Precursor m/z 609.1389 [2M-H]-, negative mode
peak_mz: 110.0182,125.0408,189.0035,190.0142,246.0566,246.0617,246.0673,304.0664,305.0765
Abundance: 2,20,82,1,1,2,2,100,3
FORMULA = C12H16FNO5S
SMILES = C(CC)N(CC(=O)O)S(=O)(=O)c1ccc(OC)c(F)c1
NAME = 2-(N-propyl-3-fluoro-4-methoxybenzenesulfonamido)acetic acid
INSTRUMENT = Bruker timsTOF Pro 2
COLLISION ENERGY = 20/40/60 eV combined
CCS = 224.3
